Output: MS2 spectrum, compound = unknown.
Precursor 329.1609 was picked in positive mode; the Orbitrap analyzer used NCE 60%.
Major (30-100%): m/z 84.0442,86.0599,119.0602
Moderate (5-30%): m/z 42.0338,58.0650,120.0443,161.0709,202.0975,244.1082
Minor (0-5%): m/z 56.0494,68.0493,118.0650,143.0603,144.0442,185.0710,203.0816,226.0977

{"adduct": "[M+H]+", "formula": "C17H20N4O3", "smiles": "Cc1cc(=O)nc(-c2ccc(NC(=O)CC3COCCN3)cc2)[nH]1"}
